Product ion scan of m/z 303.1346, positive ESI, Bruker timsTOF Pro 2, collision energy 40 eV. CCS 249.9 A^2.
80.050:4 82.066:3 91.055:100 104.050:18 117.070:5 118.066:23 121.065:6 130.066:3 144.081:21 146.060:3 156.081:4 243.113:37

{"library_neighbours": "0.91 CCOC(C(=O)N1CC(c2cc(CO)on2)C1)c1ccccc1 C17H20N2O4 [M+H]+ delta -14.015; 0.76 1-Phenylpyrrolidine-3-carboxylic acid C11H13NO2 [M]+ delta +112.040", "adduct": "[M+H]+", "neutral_mass": "302.1267", "candidate_formulas": "C8H20ClFN6O3 (+1.3 ppm), C9H15F5N6 (-1.7 ppm), C16H18N2O4 (+2.2 ppm), C12H22F3O3P (+4.8 ppm), C11H16F2N6O2 (-9.8 ppm); 40 CHNOPSFCl formulas within 10 ppm", "formula": "C16H18N2O4", "smiles": "C1(c2cc(CO)on2)CN(C(=O)C(OC)c2ccccc2)C1"}
